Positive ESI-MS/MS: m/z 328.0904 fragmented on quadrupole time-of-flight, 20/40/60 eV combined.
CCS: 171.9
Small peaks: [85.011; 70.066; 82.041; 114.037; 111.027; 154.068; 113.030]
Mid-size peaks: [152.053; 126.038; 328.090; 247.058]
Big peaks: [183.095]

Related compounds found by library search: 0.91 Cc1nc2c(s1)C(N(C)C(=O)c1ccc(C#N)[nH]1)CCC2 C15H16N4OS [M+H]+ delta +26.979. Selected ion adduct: [M+H]+. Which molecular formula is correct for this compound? C12H17N5O2S2. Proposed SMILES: Cc1nc2c(s1)C(N(C)S(=O)(=O)c1cn(C)nn1)CCC2.
